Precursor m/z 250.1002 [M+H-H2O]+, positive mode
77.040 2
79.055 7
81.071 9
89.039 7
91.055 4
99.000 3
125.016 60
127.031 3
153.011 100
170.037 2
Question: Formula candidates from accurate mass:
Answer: C12H17N3O2S (-2.5 ppm), C14H18ClNO2 (+3.3 ppm), C13H18NO3P (+4.0 ppm), C8H13N9S (+7.6 ppm), C9H15F6NO (-8.6 ppm); 21 CHNOPSFCl formulas within 10 ppm
Question: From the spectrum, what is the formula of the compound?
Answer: C14H18ClNO2
Question: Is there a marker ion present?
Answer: 125.016 = chlorobenzyl
Question: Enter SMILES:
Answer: Cc1cccc(C(=O)NCC2(O)CCCC2)c1Cl
Question: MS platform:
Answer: Bruker timsTOF Pro 2
Question: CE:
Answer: 40 eV
Question: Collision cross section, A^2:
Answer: 156.8
